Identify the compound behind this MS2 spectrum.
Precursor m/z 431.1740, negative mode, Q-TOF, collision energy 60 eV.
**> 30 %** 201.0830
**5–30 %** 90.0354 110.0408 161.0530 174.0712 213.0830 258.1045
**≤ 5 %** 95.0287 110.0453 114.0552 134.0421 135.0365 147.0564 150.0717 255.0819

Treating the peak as [M+HCOO]- leaves a neutral of 431.1740 - 44.9982 = 386.1758 Da.
Formula: C20H23FN4O3, +1.0 ppm, RDBE 11 (one of 89 candidates at 10 ppm).
Major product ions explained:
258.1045 C14H13FN3O-, loss of C7H11NO4
213.0830 C13H10FN2-, loss of C8H14N2O5
201.0830 C12H10FN2-, loss of C9H14N2O5
161.0530 C9H6FN2-, loss of C12H18N2O5
90.0354 C6H4N-, loss of C15H20FN3O5
Fragmentation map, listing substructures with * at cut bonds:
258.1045 *C1CC(=O)N(C)C1c1cnn(-c2ccc(F)cc2)c1
161.0530 *c1cnn(-c2ccc(F)cc2)c1
Answer: C20H23FN4O3, CN1C(=O)CC(CNC(=O)C2CCOC2)C1c1cnn(-c2ccc(F)cc2)c1
Stereo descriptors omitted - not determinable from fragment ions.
